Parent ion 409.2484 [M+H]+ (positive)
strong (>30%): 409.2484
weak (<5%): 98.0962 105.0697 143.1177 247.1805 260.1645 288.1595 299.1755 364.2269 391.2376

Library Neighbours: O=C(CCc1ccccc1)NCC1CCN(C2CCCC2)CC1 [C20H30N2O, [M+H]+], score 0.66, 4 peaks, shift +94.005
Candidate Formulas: C23H34F2N2S (+0.1 ppm), C25H32N2O3 (-0.4 ppm), C22H36ClF3O (+1.1 ppm), C19H33N6O2P (+2.1 ppm), C23H37O4P (-4.5 ppm); 29 CHNOPSFCl formulas within 5 ppm
Formula: C25H32N2O3
Precursor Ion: C25H33N2O3+
Fragments: 98.0962 C6H12N+
Name: 1-[3-(4-METHOXYPHENYL)PROPANOYL]-3-METHYL-N-[(2-METHYLPHENYL)METHYL]PIPERIDINE-3-CARBOXAMIDE
Smiles: COc1ccc(CCC(=O)N2CCCC(C)(C(=O)NCc3ccccc3C)C2)cc1
Instrument: Orbitrap ID-X
Collision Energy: NCE 15%
